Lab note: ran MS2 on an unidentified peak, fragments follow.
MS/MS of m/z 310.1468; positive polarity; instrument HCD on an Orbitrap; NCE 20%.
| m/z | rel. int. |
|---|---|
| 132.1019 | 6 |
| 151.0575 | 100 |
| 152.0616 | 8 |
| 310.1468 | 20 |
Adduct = [M+H]+
Neutral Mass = 309.1399
Precursor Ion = C16H24NO3S+
Fragments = 151.0575 C9H11S+, 132.1019 C6H14NO2+
Formula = C16H23NO3S
Rdbe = 6
Groups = amide, thiophene
Smiles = CN(CC1COCCO1)C(=O)C1(c2cccs2)CCCC1
